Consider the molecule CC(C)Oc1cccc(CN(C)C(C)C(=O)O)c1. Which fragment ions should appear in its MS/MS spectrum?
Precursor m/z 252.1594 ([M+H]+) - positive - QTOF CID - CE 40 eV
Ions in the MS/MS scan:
[149.097,8] C10H13O+, [107.050,100] C7H7O+, [79.055,7] C6H7+,
[77.040,16] C6H5+
CCS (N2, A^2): 163.4
